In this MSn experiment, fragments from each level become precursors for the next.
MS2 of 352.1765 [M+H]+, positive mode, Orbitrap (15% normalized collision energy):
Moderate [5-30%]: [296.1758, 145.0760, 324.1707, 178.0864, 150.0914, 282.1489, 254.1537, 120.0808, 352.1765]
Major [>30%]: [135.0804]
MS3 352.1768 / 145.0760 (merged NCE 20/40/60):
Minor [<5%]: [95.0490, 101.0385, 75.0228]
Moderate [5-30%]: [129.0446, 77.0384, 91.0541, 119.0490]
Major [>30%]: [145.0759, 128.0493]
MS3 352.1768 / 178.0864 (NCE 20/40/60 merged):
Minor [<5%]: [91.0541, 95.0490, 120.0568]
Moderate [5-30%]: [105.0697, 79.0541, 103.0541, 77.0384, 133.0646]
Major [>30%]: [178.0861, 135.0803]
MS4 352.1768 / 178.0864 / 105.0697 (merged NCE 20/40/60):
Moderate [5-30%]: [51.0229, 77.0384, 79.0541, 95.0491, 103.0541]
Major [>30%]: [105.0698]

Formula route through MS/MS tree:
C19H22N5O2+, minus C9H10N4 gives C10H12NO2+, minus C2H3NO2 gives C8H9+
Provide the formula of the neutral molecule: C19H21N5O2
Which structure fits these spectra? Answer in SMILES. COc1ccc(CCNC(=O)C(Cc2ccccc2)n2cnnn2)cc1
